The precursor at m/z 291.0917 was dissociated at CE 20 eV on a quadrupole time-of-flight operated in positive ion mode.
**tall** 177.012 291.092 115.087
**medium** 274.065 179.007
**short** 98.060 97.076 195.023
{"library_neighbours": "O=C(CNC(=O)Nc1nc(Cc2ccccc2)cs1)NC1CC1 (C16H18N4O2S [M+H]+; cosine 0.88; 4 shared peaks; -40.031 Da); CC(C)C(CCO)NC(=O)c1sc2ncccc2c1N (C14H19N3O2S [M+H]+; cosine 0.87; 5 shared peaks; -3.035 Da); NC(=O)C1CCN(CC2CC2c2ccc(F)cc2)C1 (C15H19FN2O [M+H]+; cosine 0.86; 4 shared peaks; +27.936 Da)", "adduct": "[M+H]+", "formula": "C13H14N4O2S", "precursor_ion": "C13H15N4O2S+", "fragments": "274.065 C13H12N3O2S+; 177.012 C8H5N2OS+; 115.087 C5H11N2O+", "neutral_losses": "H3N (ammonia) to 274.065", "rdbe": "9", "smiles": "NC(=O)C1CCN(C(=O)c2cc(-c3cccs3)[nH]n2)C1"}
